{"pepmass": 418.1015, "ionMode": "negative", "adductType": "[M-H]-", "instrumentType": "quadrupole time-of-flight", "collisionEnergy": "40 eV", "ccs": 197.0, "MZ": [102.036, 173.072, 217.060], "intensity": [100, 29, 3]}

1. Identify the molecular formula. C20H16F3N3O4
2. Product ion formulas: 173.072 C10H9N2O-
3. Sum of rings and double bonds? 13
4. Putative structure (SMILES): CCn1nc(C(=O)OCC(=O)Nc2ccccc2C(F)(F)F)c2ccccc2c1=O
